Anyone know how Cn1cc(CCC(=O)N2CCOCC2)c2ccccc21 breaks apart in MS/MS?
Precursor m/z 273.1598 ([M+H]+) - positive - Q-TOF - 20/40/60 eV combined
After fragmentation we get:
144.0814 (100, C10H10N+), 88.0758 (9, C4H10NO+), 143.0735 (8, C10H9N+), 273.1606 (7, C16H21N2O2+), 77.0386 (4, C6H5+), 128.0506 (4, C9H6N+), 103.0545 (4), 115.0545 (3, C9H7+), 117.0653 (2)
Ion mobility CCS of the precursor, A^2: 161.6
